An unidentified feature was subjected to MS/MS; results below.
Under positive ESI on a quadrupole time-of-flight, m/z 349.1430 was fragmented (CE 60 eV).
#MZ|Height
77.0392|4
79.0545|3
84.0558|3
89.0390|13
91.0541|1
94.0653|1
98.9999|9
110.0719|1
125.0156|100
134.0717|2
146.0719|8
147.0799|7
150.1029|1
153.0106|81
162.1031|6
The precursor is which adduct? [M+H]+
Write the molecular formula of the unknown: C17H21ClN4O2
Can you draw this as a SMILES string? Cc1cccc(C(=O)NCC2CC(c3nncn3C)CC2O)c1Cl
